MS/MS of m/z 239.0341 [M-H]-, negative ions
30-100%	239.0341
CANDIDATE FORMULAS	C8H9N4O3P (+0.6 ppm), C8H17O2PS2 (+2.6 ppm), C14H8O4 (-3.7 ppm), C7H13FN2O2S2 (+4.7 ppm), C6H10ClFN4O3 (-4.9 ppm); 13 CHNOPSFCl formulas within 5 ppm
FORMULA	C14H8O4
INSTRUMENT	Orbitrap ID-X
COLLISION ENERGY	NCE 20
